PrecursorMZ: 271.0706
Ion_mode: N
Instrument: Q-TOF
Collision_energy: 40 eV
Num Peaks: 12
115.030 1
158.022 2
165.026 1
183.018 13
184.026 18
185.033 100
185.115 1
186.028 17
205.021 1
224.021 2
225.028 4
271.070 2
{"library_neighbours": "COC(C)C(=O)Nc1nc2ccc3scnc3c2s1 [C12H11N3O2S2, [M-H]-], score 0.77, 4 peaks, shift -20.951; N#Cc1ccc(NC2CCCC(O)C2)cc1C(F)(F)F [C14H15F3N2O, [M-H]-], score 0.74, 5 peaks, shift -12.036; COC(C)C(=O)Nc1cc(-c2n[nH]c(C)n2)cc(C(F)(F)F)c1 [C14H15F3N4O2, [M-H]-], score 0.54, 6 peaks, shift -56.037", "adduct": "[M-H]-", "formula": "C12H11F3N2O2", "fragments": "185.033 C8H4F3N2-, 184.026 C8H3F3N2-, 183.018 C8H2F3N2-", "smiles": "CCOCC(=O)Nc1ccc(C#N)c(C(F)(F)F)c1", "name": "N-[4-cyano-3-(trifluoromethyl)phenyl]-2-ethoxyacetamide"}
